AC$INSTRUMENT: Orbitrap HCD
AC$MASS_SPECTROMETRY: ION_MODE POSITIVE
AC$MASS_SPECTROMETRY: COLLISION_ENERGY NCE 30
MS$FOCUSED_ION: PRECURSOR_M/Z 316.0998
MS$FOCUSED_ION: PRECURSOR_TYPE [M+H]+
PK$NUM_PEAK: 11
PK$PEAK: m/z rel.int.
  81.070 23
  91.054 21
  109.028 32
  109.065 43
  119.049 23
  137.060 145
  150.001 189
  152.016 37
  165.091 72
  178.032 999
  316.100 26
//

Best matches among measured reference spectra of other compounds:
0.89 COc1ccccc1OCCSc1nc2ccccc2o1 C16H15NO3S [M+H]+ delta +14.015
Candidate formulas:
C17H17NO3S (-1.2 ppm), C8H19FN5O3PS (-1.6 ppm), C12H17F4NO2S (+2.9 ppm), C10H20ClFN3O3P (+3.3 ppm); 25 CHNOPSFCl formulas within 5 ppm
Formula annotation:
C17H17NO3S
Can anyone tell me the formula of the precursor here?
C17H18NO3S+
Substructures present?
thioether; benzene ring
Identify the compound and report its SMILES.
CCOc1ccc(OCCSc2nc3ccccc3o2)cc1
What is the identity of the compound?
2-[2-(4-Ethoxy-phenoxy)-ethylsulfanyl]-benzooxazole
